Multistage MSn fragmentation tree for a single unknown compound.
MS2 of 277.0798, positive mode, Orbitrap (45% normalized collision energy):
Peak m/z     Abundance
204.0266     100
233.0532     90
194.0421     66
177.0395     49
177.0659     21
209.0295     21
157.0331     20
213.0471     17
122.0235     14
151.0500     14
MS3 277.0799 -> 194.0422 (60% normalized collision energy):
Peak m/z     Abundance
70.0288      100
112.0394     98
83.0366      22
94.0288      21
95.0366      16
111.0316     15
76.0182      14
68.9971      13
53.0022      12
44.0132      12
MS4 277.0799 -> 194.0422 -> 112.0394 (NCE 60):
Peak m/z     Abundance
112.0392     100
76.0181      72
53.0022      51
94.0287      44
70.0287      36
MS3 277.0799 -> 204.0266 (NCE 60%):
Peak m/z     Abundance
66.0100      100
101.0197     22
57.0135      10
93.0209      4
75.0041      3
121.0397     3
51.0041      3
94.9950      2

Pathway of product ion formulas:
C11H12F3N2O3+ -(C3H7NO)-> C8H5F3NO2+
1. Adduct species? [M+H]+
2. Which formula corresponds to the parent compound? C11H11F3N2O3
3. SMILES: O=C(c1ccnc(OCC(F)(F)F)c1)N1CC(O)C1
